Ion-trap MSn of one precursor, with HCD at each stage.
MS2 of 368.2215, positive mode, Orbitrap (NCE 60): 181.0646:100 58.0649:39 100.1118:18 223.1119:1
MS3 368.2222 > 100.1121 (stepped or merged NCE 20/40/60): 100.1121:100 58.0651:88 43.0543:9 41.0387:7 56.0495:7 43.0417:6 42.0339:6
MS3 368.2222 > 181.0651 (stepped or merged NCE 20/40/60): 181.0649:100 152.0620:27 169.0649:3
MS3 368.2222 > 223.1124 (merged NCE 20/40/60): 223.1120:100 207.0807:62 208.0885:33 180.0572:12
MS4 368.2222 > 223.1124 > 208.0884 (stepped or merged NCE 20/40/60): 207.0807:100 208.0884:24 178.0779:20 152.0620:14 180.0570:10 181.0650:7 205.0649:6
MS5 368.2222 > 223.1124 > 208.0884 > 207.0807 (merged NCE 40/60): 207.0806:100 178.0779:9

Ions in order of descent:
C23H30NO3+ -(C17H16O3)-> C6H14N+
C23H30NO3+ -(C10H21NO2)-> C13H9O+
Precursor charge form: [M]+. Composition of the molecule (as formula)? C23H30NO3+. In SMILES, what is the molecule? CC(C)[N+](C)(CCOC(=O)C1c2ccccc2Oc2ccccc21)C(C)C. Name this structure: propantheline.
